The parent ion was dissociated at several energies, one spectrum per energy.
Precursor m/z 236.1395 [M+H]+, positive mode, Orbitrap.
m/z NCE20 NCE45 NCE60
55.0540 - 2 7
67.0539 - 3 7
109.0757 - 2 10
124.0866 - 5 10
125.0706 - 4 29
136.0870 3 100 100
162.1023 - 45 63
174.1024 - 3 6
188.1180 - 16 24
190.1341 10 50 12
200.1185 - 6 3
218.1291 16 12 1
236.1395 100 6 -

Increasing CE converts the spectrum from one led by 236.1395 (C12H18N3O2+) to one led by 136.0870 (C7H10N3+).
Fragments: 218.1291 C12H16N3O+, 190.1341 C11H16N3+, 188.1180 C11H14N3+, 162.1023 C9H12N3+, 136.0870 C7H10N3+
Formula: C12H17N3O2
Smiles: Cc1cc(C)nc(N2CCC(C(=O)O)CC2)n1
